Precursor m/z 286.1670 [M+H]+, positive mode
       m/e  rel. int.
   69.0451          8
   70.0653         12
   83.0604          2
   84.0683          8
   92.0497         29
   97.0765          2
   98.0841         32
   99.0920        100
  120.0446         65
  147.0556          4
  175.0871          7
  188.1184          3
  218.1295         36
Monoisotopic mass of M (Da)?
285.1590
Which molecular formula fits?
C15H19N5O
Which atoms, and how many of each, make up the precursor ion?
C15H20N5O+
The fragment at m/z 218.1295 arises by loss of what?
C3H4N2
Write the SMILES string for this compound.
C1CN(C)C(c2ncc[nH]2)CN1C(=O)Cc1cccnc1
Instrument:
Bruker timsTOF Pro 2
Collision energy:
40 eV
CCS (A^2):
159.9
